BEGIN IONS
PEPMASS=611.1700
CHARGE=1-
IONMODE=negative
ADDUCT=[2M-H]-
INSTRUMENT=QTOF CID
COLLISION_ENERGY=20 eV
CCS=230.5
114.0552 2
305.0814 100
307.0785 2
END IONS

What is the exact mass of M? 306.0884. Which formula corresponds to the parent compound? C14H15ClN4O2. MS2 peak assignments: 305.0814 C14H14ClN4O2-. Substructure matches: carboxylic acid, tertiary amine, benzene ring, pyrrolidine, aryl chloride. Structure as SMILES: O=C(O)C1CCCN1Cc1cn(-c2ccc(Cl)cc2)nn1.
